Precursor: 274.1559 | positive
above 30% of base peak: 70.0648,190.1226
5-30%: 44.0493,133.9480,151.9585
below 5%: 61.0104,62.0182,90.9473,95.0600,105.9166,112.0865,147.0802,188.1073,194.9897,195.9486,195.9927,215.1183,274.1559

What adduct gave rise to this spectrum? [M+H]+
Which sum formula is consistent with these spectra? C15H19N3O2
Count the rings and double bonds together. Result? 8
Present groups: phenol, tertiary amine, benzene ring, piperidine
Structure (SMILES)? Cc1nc(CN2CCC(c3ccc(O)cc3)CC2)no1
MS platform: Orbitrap ID-X
Which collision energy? 30% (normalized)
